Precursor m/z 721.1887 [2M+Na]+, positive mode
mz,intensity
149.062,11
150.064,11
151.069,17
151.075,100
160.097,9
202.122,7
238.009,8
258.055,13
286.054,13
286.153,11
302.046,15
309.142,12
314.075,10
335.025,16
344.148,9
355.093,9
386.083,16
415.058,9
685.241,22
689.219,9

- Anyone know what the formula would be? C17H19NO5S
- Precursor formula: C34H38N2NaO10S2+
- Resolved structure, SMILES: c1cc(NC(=O)C(C)OC)ccc1Oc1ccc(S(C)(=O)=O)cc1
- Instrument: Bruker timsTOF Pro 2
- Which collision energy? 20/40/60 eV combined
- Collision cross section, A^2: 259.3
